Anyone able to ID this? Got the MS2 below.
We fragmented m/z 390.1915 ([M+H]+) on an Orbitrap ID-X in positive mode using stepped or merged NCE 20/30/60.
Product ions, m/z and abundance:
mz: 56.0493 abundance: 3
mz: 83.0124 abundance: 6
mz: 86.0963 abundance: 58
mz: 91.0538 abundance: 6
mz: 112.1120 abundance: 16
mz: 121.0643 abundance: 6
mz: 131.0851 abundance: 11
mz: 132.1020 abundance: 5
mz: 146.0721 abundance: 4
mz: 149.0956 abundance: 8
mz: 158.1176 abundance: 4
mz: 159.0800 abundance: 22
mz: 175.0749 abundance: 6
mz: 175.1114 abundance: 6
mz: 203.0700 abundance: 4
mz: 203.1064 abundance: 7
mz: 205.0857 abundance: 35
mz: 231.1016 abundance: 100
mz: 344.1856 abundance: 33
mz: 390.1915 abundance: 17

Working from [M+H]+: M = 390.1915 - 1.0073 = 389.1842 Da.
Q: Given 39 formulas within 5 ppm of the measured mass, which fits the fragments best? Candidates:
C14H27N7O4S -0.8 ppm, 99%
C21H27NO6 +1.0 ppm, 100%
C14H24FN7O5 +5.0 ppm, 89%
Going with C21H27NO6 here - most fragments fit it, +1.0 ppm off, RDBE 9.
Assigned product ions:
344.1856 C20H26NO4+, loss of formic acid (or H2O + CO) (CH2O2)
231.1016 C14H15O3+, loss of C7H13NO3
205.0857 C12H13O3+, loss of C9H15NO3
159.0800 C11H11O+, loss of C10H17NO5
131.0851 C10H11+, loss of C11H17NO6
112.1120 C7H14N+, loss of C14H14O6
86.0963 C5H12N+, loss of C16H16O6; leucine/isoleucine immonium
Q: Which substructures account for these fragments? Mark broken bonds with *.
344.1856 *C(CC(C)C)NC(=O)C(C)Oc1ccc2c(C)c(C)c(=O)oc2c1C
231.1016 *C(C)Oc1ccc2c(C)c(C)c(=O)oc2c1C
205.0857 *Oc1ccc2c(C)c(C)c(=O)oc2c1C
86.0963 *NC(*)CC(C)C
The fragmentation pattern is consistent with Cc1c(C)c2ccc(OC(C)C(=O)NC(CC(C)C)C(=O)O)c(C)c2oc1=O, formula C21H27NO6.
Compound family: Organic acids and derivatives / Carboxylic acids and derivatives
